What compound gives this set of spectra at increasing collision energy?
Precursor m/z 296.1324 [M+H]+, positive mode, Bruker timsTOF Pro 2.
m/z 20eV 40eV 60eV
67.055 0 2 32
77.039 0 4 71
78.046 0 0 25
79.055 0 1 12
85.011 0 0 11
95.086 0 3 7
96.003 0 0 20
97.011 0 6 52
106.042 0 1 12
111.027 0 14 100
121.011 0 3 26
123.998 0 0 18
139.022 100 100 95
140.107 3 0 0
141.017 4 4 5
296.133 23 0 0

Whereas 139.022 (C7H7OS+) is the most intense fragment under gentle conditions, 111.027 (C6H7S+) prevails under harsh ones.
FRAGMENTS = 139.022 C7H7OS+; 123.998 C6H4OS+; 121.011 C7H5S+; 111.027 C6H7S+; 106.042 C7H6O+; 97.011 C5H5S+; 96.003 C5H4S+; 85.011 C4H5S+
FORMULA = C15H21NO3S
SMILES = CCc1ccsc1C(=O)N1CCCC(CCC(=O)O)C1
